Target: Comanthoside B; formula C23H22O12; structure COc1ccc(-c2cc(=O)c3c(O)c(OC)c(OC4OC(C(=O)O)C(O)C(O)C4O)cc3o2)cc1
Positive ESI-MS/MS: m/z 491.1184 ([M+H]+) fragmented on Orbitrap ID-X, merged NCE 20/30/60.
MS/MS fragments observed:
168.0055:8 300.0633:77[C16H12O6+] 315.0866:100[C17H15O6+] 491.1192:4[C23H23O12+]
